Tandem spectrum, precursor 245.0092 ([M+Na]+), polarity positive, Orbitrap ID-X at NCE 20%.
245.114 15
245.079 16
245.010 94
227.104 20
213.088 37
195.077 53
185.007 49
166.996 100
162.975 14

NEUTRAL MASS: 222.0196
CANDIDATE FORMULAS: C10H7ClN2O2 (+1.7 ppm), C5H10ClF3N2S (-2.5 ppm), C7H11Cl2F3 (+4.5 ppm); 9 CHNOPSFCl formulas within 5 ppm
FORMULA: C10H7ClN2O2
NAME: 1-(2-chlorophenyl)-1H-pyrazole-3-carboxylic acid
SMILES: O=C(O)c1ccn(-c2ccccc2Cl)n1
